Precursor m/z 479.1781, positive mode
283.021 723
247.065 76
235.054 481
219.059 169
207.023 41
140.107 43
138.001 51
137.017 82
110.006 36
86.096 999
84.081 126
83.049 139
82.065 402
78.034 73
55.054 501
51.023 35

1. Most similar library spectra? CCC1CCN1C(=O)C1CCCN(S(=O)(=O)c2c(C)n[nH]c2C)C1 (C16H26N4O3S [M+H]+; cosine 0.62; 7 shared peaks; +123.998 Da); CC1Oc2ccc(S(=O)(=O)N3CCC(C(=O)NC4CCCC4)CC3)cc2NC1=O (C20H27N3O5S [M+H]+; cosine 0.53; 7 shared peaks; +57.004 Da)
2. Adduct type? [M+H]+
3. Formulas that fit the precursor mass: C22H30N4O4S2 (-0.1 ppm), C14H32ClFN8O3S2 (-0.7 ppm), C28H20F2N6 (-1.9 ppm), C22H28ClFN6OS (-2.0 ppm), C27H24F6O (-4.8 ppm); 164 CHNOPSFCl formulas within 5 ppm
4. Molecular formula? C22H30N4O4S2
5. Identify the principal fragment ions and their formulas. 219.059 C11H11N2OS+, 137.017 C6H5N2S+, 86.096 C5H12N+, 84.081 C5H10N+, 83.049 C5H7O+, 82.065 C5H8N+, 78.034 C5H4N+, 55.054 C4H7+
6. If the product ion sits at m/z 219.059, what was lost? C11H20N2O3S
7. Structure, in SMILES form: Cc1sc(-c2noc(C3CCC3)n2)cc1S(=O)(=O)N1CCC(C(=O)N2CCCCC2)CC1
8. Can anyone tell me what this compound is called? 1-{[5-(5-CYCLOBUTYL-1,2,4-OXADIAZOL-3-YL)-2-METHYLTHIOPHEN-3-YL]SULFONYL}-4-(PIPERIDINE-1-CARBONYL)PIPERIDINE
9. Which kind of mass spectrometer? Orbitrap ID-X
10. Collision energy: 60% (normalized)
